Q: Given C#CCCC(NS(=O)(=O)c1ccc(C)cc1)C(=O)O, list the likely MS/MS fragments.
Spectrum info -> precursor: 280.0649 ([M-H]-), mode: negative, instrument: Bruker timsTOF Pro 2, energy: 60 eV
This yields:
MZ	63.963	78.973	79.981	91.056	104.050	106.067	107.051	155.019	170.029
Intensity	100.0	20.1	12.0	30.1	2.3	38.0	32.4	5.0	6.2
annotation	O2S-	HNO2S-	H2NO2S-	C7H7-	-	-	-	C7H7O2S-	C7H8NO2S-
CCS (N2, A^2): 165.0
